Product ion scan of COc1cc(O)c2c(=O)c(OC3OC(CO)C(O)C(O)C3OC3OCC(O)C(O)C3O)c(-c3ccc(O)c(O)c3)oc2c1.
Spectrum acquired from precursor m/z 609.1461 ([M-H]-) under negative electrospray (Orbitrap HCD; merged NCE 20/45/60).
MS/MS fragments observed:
165.0189 47
243.0291 26
271.0236 376
285.0378 29
299.0181 969
314.0415 999
315.0491 49
609.1442 80
